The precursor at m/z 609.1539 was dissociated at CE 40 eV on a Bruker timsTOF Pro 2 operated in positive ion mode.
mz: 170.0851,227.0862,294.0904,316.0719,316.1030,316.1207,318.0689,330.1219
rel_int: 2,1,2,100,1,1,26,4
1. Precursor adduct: [2M+Na]+
2. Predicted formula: C15H16ClNO3
3. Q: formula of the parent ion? C30H32Cl2N2NaO6+
4. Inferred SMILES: O=C(O)C1CCCN1C(=O)C1CC1c1ccccc1Cl
